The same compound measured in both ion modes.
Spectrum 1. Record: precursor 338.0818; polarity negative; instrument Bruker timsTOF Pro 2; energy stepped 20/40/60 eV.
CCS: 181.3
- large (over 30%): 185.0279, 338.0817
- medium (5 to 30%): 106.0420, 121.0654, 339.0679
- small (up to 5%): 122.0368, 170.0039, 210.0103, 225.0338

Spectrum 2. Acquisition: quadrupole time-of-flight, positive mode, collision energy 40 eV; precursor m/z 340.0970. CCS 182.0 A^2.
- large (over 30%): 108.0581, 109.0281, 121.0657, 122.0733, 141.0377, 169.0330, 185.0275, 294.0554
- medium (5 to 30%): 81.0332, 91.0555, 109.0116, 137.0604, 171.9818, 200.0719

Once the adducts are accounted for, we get 339.0891 from 338.0818 as [M-H]-, 339.0897 from 340.0970 as [M+H]+.
- Give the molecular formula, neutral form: C14H17N3O5S
- Determine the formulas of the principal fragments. from the [M+H]+ precursor, 294.0554 C12H12N3O4S+, 185.0275 C8H9O3S+, 169.0330 C8H9O2S+, 141.0377 C7H9OS+, 121.0657 C8H9O+
- Enter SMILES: CCOC(=O)c1cc(NS(=O)(=O)c2ccc(OC)cc2C)[nH]n1
